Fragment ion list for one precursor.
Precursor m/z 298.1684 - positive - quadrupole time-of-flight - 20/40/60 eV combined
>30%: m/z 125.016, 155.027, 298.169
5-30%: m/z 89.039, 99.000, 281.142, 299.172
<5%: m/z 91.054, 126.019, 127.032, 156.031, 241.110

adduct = [M+H]+
formula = C15H24ClN3O
smiles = NCCCN1CCN(Cc2cc(Cl)ccc2OC)CC1
